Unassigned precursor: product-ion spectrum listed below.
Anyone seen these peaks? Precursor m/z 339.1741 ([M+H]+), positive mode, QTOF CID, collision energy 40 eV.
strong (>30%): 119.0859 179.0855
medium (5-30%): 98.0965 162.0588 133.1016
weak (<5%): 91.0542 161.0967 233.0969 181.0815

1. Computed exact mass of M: 338.1664
2. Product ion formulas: 162.0588 C6H12NO2S+; 133.1016 C10H13+; 119.0859 C9H11+; 98.0965 C6H12N+; 91.0542 C7H7+
3. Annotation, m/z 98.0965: C6H12N+
4. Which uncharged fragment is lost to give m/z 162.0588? C11H15NO
5. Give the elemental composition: C17H26N2O3S
6. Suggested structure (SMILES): Cc1ccc(CCC(=O)N2CCC(CS(N)(=O)=O)CC2)c(C)c1
7. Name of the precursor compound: {1-[3-(2,4-dimethylphenyl)propanoyl]piperidin-4-yl}methanesulfonamide
